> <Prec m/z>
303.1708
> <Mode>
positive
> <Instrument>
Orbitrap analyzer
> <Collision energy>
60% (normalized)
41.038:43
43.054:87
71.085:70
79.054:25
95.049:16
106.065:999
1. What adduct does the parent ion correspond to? [M+H]+
2. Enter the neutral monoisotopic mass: 302.1630
3. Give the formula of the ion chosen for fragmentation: C17H23N2O3+
4. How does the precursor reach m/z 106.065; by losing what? C10H15NO3
5. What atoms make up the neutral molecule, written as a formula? C17H22N2O3
6. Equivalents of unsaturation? 8
7. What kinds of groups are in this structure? amide; imide; benzene ring
8. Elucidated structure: CCCCCC(=O)N(CN1C(=O)CCC1=O)c1ccccc1
